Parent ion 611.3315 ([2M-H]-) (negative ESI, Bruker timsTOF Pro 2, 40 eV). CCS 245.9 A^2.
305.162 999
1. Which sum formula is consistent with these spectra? C15H22N4O3
2. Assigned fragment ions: 305.162 C15H21N4O3-
